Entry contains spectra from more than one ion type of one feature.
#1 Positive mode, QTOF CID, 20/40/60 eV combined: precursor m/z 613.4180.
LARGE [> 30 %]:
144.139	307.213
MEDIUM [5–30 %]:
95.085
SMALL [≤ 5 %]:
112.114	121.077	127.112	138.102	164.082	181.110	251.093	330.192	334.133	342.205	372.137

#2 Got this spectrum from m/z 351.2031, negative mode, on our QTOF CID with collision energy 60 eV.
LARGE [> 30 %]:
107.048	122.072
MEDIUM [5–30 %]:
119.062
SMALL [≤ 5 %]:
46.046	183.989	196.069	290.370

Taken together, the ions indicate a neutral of 306.2054 from 613.4180 as [2M+H]+, 306.2049 from 351.2031 as [M+HCOO]-.
Q: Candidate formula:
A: C16H26N4O2
Q: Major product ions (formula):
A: from the [M+HCOO]- precursor, 122.072 C6H8N3-, 119.062 C7H7N2-
Q: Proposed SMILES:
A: COCC1CCC(NC(=O)NC2CCc3cn[nH]c3C2)CC1
